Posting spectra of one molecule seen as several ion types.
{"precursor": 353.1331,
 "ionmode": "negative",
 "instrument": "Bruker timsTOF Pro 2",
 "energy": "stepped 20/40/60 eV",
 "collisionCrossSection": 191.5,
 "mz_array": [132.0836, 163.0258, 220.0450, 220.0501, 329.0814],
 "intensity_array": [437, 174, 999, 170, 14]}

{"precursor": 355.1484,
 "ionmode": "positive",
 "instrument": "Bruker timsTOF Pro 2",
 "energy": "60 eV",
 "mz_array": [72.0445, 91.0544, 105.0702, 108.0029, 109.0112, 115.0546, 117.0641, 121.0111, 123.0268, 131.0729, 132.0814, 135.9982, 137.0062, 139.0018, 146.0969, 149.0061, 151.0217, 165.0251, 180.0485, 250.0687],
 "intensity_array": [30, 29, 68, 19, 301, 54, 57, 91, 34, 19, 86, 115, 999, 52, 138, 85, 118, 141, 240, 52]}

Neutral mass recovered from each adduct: 354.1404 from 353.1331 as [M-H]-; 354.1411 from 355.1484 as [M+H]+.
{"formula": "C20H22N2O2S", "fragments": "from the [M+H]+ precursor, 180.0485 C9H10NOS+; 165.0251 C8H7NOS+; 151.0217 C8H7OS+; 137.0062 C7H5OS+; 109.0112 C6H5S+", "smiles": "O=C(Nc1ccc2c(c1)CCC2)c1ccccc1SCC(=O)N(C)C"}
